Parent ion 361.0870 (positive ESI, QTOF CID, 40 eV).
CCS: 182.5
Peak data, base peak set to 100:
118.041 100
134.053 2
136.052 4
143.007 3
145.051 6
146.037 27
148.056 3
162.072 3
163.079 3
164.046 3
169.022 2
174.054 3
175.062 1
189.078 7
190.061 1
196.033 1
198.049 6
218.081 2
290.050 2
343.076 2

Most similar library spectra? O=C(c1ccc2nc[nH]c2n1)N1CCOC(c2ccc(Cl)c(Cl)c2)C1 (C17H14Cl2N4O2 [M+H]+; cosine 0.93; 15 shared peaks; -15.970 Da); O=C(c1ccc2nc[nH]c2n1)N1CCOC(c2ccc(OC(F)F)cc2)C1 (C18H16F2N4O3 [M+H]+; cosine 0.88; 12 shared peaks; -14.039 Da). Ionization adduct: [M+H]+. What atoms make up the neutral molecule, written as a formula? C17H14ClFN4O2. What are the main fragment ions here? 198.049 C10H10ClFN+, 162.072 C10H9FN+, 148.056 C9H7FN+, 145.051 C7H5N4+. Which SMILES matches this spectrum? O=C(c1ccc2nc[nH]c2n1)N1CCOC(c2ccc(F)cc2Cl)C1. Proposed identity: 2-(2-chloro-4-fluorophenyl)-4-{3H-imidazo[4,5-b]pyridine-5-carbonyl}morpholine.
